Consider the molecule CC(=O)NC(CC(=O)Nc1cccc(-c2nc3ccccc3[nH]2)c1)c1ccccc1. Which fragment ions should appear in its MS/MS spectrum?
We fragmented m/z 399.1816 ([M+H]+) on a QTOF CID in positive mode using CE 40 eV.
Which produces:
340.145 55
298.135 13
262.099 19
252.114 15
236.083 51
210.104 100
193.077 31
148.076 15
131.050 46
106.066 58
